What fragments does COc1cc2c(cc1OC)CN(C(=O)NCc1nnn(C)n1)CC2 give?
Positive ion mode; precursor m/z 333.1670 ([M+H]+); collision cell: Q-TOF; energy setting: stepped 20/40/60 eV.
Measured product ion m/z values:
[220.098,100]
[205.074,19]
[189.079,15]
[190.057,10]
[194.119,9]
[176.071,9]
CCS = 183.4
